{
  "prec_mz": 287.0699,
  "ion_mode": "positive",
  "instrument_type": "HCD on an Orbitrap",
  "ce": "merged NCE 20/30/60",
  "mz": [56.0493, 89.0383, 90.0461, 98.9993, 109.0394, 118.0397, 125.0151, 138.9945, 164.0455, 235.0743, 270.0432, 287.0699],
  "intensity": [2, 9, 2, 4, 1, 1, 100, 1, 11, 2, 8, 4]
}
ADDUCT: [M+H]+
FORMULA: C14H11ClN4O
SMILES: O=C(NCc1cccc(Cl)c1)c1cc2ncccn2n1
